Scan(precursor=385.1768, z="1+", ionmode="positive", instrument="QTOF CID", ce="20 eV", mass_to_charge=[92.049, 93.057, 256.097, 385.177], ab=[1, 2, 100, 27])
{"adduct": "[M+H]+", "formula": "C21H24N2O5", "precursor_ion": "C21H25N2O5+", "fragments": "256.097 C15H14NO3+", "groups": "carboxylic acid; amide; benzene ring; pyridine; piperidine", "smiles": "CCOc1cc(C(=O)N2CCC(C(=O)O)CC2)ccc1OCc1cccnc1"}
